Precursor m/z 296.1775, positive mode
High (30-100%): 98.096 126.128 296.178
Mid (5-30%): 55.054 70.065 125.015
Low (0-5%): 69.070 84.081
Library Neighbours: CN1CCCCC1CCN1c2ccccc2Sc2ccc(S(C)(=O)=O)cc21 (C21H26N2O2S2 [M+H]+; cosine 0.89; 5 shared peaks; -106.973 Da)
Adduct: [M+H]+
Formula: C17H26ClNO
Groups: tertiary amine, benzene ring, piperidine, aryl chloride
Smiles: Clc1ccc(CCCOCCCN2CCCCC2)cc1
Name: Pitolisant
Instrument: Orbitrap ID-X
Collision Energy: merged NCE 20/45/60
